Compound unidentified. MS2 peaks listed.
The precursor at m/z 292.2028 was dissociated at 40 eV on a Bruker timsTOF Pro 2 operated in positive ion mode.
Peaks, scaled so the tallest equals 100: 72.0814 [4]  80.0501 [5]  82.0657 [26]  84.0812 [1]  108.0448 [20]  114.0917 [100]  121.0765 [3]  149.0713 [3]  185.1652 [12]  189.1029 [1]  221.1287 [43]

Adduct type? [M+H]+
Calc. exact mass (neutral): 291.1947
m/z 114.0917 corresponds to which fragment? C6H12NO+
What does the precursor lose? C4H9N (pyrrolidine) to 221.1287
Neutral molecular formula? C16H25N3O2
What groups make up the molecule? amide, methoxy, tertiary amine, pyrrolidine
Q: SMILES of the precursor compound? C1C(OC)CN(C(=O)c2[nH]ccc2C)C1CN1CCCC1
